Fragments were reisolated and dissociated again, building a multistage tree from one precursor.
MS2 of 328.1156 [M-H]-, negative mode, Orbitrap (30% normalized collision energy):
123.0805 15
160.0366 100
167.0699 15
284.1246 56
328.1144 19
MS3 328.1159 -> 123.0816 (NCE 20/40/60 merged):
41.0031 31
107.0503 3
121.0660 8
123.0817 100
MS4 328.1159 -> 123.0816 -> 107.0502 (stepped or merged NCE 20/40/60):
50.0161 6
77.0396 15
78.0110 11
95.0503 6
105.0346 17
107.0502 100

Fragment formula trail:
C16H17F3NO3- -(C8H6F3NO2)-> C8H11O- -(CH4)-> C7H7O-
formula: C16H18F3NO3
smiles: O=C(O)CC1(CC(=O)Nc2ccc(C(F)(F)F)cc2)CCCC1
